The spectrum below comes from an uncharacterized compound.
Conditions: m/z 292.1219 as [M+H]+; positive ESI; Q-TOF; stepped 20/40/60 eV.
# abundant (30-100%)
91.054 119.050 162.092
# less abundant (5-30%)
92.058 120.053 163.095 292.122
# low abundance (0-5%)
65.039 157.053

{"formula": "C15H18ClN3O", "smiles": "Cc1ccc(C(=O)NCCn2nc(C)c(Cl)c2C)cc1"}
